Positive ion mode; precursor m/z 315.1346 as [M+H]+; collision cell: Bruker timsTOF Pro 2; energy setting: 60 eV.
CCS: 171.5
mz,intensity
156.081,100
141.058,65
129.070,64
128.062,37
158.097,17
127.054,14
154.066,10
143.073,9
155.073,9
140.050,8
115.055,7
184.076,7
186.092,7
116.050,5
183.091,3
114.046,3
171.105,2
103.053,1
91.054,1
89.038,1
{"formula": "C17H18N2O4", "groups": "carboxylic acid; amide; benzene ring; pyridine; morpholine", "smiles": "C(=O)(c1cc2ccc(C)cc2nc1C)N1CCOC(C(=O)O)C1"}
